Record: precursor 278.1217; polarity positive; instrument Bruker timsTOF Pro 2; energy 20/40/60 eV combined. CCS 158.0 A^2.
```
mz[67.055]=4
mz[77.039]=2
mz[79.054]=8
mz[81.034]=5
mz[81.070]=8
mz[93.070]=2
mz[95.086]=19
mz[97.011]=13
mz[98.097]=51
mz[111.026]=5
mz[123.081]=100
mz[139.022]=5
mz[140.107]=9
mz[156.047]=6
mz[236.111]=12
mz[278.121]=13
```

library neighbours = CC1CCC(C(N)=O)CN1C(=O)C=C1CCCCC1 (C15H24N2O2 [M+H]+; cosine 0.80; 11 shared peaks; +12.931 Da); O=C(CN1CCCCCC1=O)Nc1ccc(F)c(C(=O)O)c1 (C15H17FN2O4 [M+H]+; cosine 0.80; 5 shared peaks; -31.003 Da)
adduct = [M+H-H2O]+
formula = C15H21NO3S
groups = carboxylic acid, amide, thiophene
smiles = O=C(O)CC1(NC(=O)CCc2ccsc2)CCCCC1
